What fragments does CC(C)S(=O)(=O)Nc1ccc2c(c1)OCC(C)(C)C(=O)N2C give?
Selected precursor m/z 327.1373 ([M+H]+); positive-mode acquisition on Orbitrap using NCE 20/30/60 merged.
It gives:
dominant, 30-100%: m/z 257.0954 [C11H17N2O3S+]	135.0550 [C7H7N2O+]
intermediate, 5-30%: m/z 327.1372 [C15H23N2O4S+]	219.1129 [C12H15N2O2+]	151.0863 [C8H11N2O+]	150.0785 [C8H10N2O+]	136.0629 [C7H8N2O+]
minor, 0-5%: m/z 149.0708 [C8H9N2O+]	132.0679 [C8H8N2+]	121.0757 [C7H9N2+]	105.0569 [C7H7N+]
